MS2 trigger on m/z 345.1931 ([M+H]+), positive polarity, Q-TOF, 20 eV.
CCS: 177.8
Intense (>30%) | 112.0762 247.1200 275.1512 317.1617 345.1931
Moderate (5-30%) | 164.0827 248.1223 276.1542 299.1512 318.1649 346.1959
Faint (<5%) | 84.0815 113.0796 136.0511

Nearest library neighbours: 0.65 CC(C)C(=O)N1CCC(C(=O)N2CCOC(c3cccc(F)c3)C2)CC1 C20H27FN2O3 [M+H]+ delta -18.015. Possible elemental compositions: C16H29N2O4P (-1.9 ppm), C18H24N4O3 (+2.9 ppm), C9H29N8O2PS (-3.9 ppm), C18H24F4N2 (-5.0 ppm), C14H30ClFN2O4 (-5.8 ppm); 42 CHNOPSFCl formulas within 10 ppm. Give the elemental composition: C18H24N4O3. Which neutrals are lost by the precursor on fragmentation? C2H4 (ethylene) to 317.1617. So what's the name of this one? 1-{4-[3-(2-ethoxypyridin-3-yl)-1,2,4-oxadiazol-5-yl]piperidin-1-yl}-2-methylpropan-1-one. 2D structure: CCOc1ncccc1-c1noc(C2CCN(C(=O)C(C)C)CC2)n1.
